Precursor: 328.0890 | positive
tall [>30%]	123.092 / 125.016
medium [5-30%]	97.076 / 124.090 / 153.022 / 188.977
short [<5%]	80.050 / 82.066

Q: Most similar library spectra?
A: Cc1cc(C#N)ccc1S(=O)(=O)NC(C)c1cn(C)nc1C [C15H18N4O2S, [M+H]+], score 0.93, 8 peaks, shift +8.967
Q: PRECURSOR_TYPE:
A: [M+H]+
Q: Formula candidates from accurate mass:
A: C14H18ClN3O2S (+2.7 ppm), C12H11F6N3O (+3.3 ppm), C10H22N3O3PS2 (-7.0 ppm), C12H17F3NO4P (-9.2 ppm); 72 CHNOPSFCl formulas within 10 ppm
Q: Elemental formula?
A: C14H18ClN3O2S
Q: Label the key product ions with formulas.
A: 125.016 C7H6Cl+; 123.092 C7H11N2+; 97.076 C5H9N2+
Q: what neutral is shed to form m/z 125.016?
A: C7H13N3O2S
Q: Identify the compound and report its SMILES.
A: Cc1ccc(S(=O)(=O)NC(C)c2cn(C)nc2C)cc1Cl
Q: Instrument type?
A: Bruker timsTOF Pro 2
Q: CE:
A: 40 eV
Q: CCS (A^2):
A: 176.2
